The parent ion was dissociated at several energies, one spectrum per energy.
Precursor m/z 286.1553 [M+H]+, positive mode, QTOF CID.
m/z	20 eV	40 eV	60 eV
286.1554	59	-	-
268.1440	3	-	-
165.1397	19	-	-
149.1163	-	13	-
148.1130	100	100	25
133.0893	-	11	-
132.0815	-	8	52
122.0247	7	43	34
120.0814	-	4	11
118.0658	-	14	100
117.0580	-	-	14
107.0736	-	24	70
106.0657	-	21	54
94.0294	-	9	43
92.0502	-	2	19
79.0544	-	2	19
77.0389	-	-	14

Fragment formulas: 165.1397 C10H17N2+, 148.1130 C10H14N+, 133.0893 C9H11N+, 132.0815 C9H10N+, 122.0247 C6H4NO2+, 107.0736 C7H9N+, 106.0657 C7H8N+, 94.0294 C5H4NO+. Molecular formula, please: C16H19N3O2. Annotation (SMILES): Cc1cccnc1C(NC(=O)c1ccc(O)nc1)C(C)C. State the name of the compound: 6-hydroxy-N-[2-methyl-1-(3-methylpyridin-2-yl)propyl]pyridine-3-carboxamide.
